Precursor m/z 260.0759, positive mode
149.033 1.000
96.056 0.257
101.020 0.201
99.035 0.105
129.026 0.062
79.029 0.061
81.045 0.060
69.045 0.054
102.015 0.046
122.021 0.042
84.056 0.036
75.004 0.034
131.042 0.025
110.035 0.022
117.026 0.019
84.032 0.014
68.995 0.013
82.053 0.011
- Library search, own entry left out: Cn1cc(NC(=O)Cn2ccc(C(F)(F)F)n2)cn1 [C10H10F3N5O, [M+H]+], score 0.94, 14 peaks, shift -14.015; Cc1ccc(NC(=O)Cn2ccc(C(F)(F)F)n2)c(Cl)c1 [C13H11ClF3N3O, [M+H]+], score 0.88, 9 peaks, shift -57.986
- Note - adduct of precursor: [M+H]+
- Mass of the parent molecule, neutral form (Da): 259.0681
- Write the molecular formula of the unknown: C9H8F3N5O
- What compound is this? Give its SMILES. O=C(Cn1ccc(C(F)(F)F)n1)Nc1cn[nH]c1
- MS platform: Bruker timsTOF Pro 2
- Collision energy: 40 eV
- CCS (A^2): 160.2
